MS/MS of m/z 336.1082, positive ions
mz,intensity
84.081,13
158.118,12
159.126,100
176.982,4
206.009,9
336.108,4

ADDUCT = [M+H]+
NEUTRAL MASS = 335.1003
CANDIDATE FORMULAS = C11H14N9O2P (+0.3 ppm), C14H19F2NO4S (+1.9 ppm), C12H22ClF3NO2P (-5.8 ppm), C11H15F2N5O5 (-9.6 ppm); 70 CHNOPSFCl formulas within 10 ppm
FORMULA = C14H19F2NO4S
SMILES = COCC1CN(S(=O)(=O)c2c(F)cccc2F)CC(C)(C)O1
INSTRUMENT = Bruker timsTOF Pro 2
COLLISION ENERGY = 20 eV
CCS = 167.3
